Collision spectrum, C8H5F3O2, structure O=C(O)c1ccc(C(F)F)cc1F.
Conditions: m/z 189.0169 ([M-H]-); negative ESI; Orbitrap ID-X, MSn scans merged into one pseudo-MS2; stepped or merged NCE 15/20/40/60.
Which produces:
mz,intensity
125.0206,100
145.0266,74
105.0144,67
85.0082,64
49.0081,4
189.0163,4
84.0004,3
